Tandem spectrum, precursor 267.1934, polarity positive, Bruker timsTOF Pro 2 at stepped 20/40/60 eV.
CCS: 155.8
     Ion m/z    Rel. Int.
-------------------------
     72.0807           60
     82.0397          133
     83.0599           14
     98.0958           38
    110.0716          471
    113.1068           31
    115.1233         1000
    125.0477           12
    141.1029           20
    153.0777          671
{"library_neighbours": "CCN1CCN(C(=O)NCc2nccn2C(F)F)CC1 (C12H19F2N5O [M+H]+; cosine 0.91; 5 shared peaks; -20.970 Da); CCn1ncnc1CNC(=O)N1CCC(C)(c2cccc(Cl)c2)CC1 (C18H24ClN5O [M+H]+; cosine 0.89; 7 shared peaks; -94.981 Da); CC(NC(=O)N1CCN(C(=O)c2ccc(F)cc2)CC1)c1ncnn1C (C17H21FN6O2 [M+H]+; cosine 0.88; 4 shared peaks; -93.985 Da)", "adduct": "[M+H]+", "candidate_formulas": "C9H23FN6O2 (-2.0 ppm), C12H22N6O (+2.3 ppm), C10H27N4O2P (-3.9 ppm), C11H26N2O5 (+7.3 ppm); 9 CHNOPSFCl formulas within 10 ppm", "formula": "C12H22N6O", "fragments": "153.0777 C6H9N4O+, 115.1233 C6H15N2+, 113.1068 C6H13N2+, 110.0716 C5H8N3+, 98.0958 C6H12N+, 82.0397 C3H4N3+, 72.0807 C4H10N+", "groups": "tertiary amine, urea, piperazine", "smiles": "CCn1cnnc1CNC(=O)N1CCN(C)CC1C"}
